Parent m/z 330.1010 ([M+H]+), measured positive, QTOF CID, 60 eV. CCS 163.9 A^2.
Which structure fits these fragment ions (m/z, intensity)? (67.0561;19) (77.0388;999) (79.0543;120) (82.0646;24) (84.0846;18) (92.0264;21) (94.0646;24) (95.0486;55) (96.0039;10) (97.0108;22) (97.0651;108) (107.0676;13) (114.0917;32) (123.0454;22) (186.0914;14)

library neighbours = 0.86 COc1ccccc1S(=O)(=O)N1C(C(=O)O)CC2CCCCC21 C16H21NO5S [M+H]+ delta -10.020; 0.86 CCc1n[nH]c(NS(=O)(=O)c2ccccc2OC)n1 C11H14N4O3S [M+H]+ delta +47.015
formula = C14H19NO6S
diagnostic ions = 77.0388 = phenyl
smiles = COc1ccccc1S(=O)(=O)NC(C(=O)O)C1CCOCC1
